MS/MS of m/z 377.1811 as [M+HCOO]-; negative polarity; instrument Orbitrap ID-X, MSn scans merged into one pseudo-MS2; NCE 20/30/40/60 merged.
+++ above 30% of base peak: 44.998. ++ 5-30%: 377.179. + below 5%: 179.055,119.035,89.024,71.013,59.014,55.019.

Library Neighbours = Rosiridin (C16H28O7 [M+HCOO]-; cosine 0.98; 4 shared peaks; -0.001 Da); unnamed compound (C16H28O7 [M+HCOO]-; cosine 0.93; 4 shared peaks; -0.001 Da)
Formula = C16H28O7
Groups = alcohol; glycoside
Smiles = CC(C)C1(OC2OC(CO)C(O)C(O)C2O)CC=C(CO)CC1
